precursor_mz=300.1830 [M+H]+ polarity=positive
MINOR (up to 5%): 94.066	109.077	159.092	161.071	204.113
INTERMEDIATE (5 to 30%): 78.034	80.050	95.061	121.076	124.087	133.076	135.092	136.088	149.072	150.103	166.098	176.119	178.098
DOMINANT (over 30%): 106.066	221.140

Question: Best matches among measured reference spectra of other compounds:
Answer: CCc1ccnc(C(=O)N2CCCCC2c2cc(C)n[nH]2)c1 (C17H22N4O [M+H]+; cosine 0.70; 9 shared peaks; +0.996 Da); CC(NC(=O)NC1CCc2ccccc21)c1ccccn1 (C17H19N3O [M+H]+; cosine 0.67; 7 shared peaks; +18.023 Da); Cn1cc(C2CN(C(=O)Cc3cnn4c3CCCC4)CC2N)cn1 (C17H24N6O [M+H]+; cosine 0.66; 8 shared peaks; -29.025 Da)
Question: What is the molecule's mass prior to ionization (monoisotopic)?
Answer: 299.1746
Question: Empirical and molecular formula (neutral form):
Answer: C16H21N5O
Question: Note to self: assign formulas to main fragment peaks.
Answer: 221.140 C11H17N4O+; 150.103 C8H12N3+; 136.088 C7H10N3+; 106.066 C7H8N+; 95.061 C5H7N2+
Question: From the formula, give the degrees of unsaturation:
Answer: 9
Question: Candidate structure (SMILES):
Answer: CC(c1ccccn1)N1CC(C(N)=O)C(c2cnn(C)c2)C1
Question: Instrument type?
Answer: Bruker timsTOF Pro 2
Question: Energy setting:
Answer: 40 eV
